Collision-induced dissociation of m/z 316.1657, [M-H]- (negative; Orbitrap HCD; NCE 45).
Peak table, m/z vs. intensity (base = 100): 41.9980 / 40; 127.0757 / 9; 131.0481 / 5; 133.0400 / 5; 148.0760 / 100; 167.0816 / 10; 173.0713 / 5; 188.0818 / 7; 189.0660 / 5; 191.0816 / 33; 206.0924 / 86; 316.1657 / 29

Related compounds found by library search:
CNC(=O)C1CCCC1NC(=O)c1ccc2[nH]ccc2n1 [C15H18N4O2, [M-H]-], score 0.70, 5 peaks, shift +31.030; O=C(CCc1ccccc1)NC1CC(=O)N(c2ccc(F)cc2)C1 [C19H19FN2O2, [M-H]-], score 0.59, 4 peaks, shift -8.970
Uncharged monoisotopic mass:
317.1739
Possible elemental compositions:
C13H27F3NO2P (-0.5 ppm), C15H25F2N3S (-2.4 ppm), C17H23N3O3 (-3.0 ppm); 12 CHNOPSFCl formulas within 5 ppm
Formula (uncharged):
C17H23N3O3
Main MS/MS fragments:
206.0924 C10H12N3O2-, 191.0816 C10H11N2O2-, 189.0660 C10H9N2O2-, 188.0818 C10H10N3O-, 167.0816 C8H11N2O2-, 148.0760 C9H10NO-, 133.0400 C7H5N2O-, 41.9980 CNO-
Can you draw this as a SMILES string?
C1(C(=O)NNC(=O)c2ccc(NC(=O)CC)cc2)CCCCC1
Identify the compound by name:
N-(4-{[2-(cyclohexylcarbonyl)hydrazino]carbonyl}phenyl)propanamide
